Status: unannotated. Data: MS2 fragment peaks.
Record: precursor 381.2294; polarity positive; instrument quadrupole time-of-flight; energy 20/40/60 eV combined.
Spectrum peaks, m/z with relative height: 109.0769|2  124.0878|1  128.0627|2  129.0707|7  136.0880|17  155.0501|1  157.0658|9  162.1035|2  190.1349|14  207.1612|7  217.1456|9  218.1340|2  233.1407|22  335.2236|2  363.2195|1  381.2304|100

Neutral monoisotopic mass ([M+H]+): 381.2294 - 1.0073 = 380.2221 Da
The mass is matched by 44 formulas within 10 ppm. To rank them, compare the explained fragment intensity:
C19H29FN4O3 -0.6 ppm, 100%
C12H26F2N10O2 +3.4 ppm, 100%
C22H28N4O2 +2.4 ppm, 98%
Parsimony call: C22H28N4O2 (+2.4 ppm, RDBE 11) beats C19H29FN4O3, which covers the fragments equally but needs more heteroatom kinds.
Fragment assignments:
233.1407 C12H17N4O+, loss of C10H12O
217.1456 C12H17N4+, loss of C10H12O2
207.1612 C11H19N4+, loss of C11H10O2
190.1349 C11H16N3+, loss of C11H13NO2
157.0658 C11H9O+, loss of C11H20N4O
136.0880 C7H10N3+, loss of C15H19NO2
129.0707 C10H9+, loss of C12H20N4O2
Our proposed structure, C1CC(NC(=O)C2(O)CCc3ccccc3C2)CCN1c1cc(CC)ncn1, matches the formula C22H28N4O2.
